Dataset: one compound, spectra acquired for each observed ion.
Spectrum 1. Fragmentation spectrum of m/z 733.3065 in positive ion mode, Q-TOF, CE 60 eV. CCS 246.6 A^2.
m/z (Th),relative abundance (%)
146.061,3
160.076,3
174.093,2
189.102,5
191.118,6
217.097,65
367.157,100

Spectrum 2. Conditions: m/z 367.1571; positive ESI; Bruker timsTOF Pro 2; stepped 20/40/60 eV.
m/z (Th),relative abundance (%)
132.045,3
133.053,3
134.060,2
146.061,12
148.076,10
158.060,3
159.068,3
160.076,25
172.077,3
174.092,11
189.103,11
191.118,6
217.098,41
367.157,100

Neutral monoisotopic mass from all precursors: 366.1496 from 733.3065 as [2M+H]+; 366.1498 from 367.1571 as [M+H]+.
{"formula": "C20H19FN4O2", "fragments": "from the [2M+H]+ precursor, 367.157 C20H20FN4O2+; 217.097 C12H13N2O2+; 191.118 C11H15N2O+; 189.102 C11H13N2O+", "smiles": "N#Cc1ccc(CNC(=O)N2CC3CC(C2)c2cccc(=O)n2C3)cc1F"}
